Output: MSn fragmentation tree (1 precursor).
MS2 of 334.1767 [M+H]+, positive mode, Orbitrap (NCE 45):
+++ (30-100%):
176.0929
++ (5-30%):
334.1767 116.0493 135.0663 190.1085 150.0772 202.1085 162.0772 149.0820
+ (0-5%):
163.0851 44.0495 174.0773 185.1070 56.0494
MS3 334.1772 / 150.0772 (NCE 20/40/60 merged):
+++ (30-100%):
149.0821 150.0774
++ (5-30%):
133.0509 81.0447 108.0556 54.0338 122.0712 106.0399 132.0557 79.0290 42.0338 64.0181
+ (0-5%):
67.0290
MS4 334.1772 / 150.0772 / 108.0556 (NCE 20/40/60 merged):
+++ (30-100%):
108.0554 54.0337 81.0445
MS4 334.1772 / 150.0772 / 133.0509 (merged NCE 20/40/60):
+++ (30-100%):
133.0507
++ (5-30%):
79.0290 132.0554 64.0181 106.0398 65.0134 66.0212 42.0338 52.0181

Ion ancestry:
C18H20N7+, minus C12H12N2 gives C6H8N5+, minus CH2N2 gives C5H6N3+
C18H20N7+, minus C12H12N2 gives C6H8N5+, minus H3N gives C6H5N4+
FORMULA: C18H19N7
SMILES: Cn1cnc2ncnc(N3CCN(Cc4ccc(C#N)cc4)CC3)c21
NAME: 4-{[4-(7-methyl-7H-purin-6-yl)piperazin-1-yl]methyl}benzonitrile
